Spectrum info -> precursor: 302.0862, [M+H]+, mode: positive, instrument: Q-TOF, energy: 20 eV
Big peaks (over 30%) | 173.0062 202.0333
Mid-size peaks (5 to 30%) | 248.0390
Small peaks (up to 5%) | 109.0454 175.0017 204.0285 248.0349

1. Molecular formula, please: C13H16FNO4S
2. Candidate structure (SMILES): Cc1ccc(F)cc1S(=O)(=O)N(CC(=O)O)CC1CC1
